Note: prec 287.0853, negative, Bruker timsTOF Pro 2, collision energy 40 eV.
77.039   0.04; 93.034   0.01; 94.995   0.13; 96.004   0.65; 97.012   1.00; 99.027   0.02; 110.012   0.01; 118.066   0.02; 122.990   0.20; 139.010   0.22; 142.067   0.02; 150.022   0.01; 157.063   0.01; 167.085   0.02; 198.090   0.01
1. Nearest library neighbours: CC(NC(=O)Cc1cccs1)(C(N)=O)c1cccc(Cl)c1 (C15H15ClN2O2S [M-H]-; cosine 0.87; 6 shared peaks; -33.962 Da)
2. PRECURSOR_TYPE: [M-H]-
3. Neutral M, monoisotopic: 288.0932
4. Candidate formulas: C15H16N2O2S (-2.3 ppm), C9H15F3N2O5 (-2.5 ppm), C14H21ClO2S (-8.7 ppm), C9H14FN6O2P (+9.0 ppm); 45 CHNOPSFCl formulas within 10 ppm
5. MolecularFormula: C15H16N2O2S
6. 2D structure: CC(NC(=O)Cc1cccs1)(C(N)=O)c1ccccc1
